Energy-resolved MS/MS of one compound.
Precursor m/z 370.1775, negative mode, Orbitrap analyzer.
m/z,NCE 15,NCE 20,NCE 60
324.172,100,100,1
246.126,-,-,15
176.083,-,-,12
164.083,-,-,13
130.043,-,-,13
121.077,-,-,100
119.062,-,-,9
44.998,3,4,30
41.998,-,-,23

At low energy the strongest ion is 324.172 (C19H22N3O2-), but at high energy 121.077 (C7H9N2-) outgrows it.
What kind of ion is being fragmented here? [M+HCOO]-. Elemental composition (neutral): C19H23N3O2. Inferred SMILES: O=C(NCC1(C(O)c2ccccc2)CC1)c1n[nH]c2c1CCCC2.
